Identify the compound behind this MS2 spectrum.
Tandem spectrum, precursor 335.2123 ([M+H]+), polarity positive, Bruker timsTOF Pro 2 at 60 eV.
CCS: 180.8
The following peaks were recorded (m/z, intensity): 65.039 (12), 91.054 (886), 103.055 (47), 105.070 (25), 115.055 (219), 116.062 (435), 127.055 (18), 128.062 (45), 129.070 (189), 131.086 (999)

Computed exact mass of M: 334.2045
What's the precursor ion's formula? C22H27N2O+
What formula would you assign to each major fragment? 131.086 C10H11+, 129.070 C10H9+, 128.062 C10H8+, 116.062 C9H8+, 115.055 C9H7+, 103.055 C8H7+, 91.054 C7H7+
How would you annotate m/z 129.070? C10H9+
Which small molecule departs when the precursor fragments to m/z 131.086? C12H16N2O
Which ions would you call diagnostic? 91.054 = benzyl/tropylium
Elemental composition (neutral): C22H26N2O
Double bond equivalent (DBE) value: 11
Which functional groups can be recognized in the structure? lactam, secondary amine, benzene ring
Give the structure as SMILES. O=C1CC(CNCc2ccc3c(c2)CCC3)CN1Cc1ccccc1
